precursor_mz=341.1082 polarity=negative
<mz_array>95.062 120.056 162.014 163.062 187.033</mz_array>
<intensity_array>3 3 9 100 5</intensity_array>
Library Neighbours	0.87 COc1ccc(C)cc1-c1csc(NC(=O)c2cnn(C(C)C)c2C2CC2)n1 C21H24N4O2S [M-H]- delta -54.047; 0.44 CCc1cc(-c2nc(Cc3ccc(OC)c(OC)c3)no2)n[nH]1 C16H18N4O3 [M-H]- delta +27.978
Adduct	[M-H]-
Formula	C17H18N4O2S
Precursor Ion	C17H17N4O2S-
Fragments	187.033 C10H7N2S-, 95.062 C5H7N2-
Smiles	COc1ccc(C)cc1-c1csc(NC(=O)c2cnn(C)c2C)n1
Instrument	Bruker timsTOF Pro 2
Collision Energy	40 eV
Ccs	191.9
